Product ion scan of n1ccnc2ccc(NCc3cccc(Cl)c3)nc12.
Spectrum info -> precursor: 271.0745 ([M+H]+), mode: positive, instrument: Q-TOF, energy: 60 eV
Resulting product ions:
#	M/Z	int
1	125.016	100
2	99.000	33
3	90.047	18
4	89.039	48
5	72.985	3
Ion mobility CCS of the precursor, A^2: 159.0
